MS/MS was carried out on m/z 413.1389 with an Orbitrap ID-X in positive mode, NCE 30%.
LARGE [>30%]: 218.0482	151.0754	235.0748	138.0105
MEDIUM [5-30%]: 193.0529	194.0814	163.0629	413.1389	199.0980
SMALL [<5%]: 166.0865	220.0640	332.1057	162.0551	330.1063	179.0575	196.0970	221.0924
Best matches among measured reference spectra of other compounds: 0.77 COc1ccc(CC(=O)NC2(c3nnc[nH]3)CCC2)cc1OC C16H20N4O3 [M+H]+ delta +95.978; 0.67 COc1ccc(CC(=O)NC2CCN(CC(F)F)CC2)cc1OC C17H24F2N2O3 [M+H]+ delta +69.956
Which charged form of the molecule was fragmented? [M+H]+
Neutral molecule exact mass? 412.1302
Formula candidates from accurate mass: C15H25FN2O8S (+0.1 ppm), C23H21FO6 (-1.4 ppm), C14H27Cl2N6O2P (+1.5 ppm), C21H21ClN4O3 (+3.4 ppm), C9H21ClF4N10S (+4.9 ppm); 99 CHNOPSFCl formulas within 5 ppm
Molecular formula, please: C21H21ClN4O3
Major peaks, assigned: 235.0748 C11H12ClN4+; 218.0482 C11H9ClN3+; 194.0814 C10H12NO3+; 193.0529 C10H10ClN2+; 151.0754 C9H11O2+
Which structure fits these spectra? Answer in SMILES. COc1ccc(CC(=O)NN=Cc2c(C)nn(-c3ccccc3)c2Cl)cc1OC
